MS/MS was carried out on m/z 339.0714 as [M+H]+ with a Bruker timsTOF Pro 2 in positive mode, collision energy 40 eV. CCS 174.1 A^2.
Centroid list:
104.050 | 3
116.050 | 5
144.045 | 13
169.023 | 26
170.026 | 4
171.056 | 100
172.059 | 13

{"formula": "C17H11FN4OS", "groups": "amide, benzene ring, pyrazole, thiazole, aryl fluoride", "smiles": "O=C(Nc1nc2ccc(F)cc2s1)c1c[nH]nc1-c1ccccc1"}
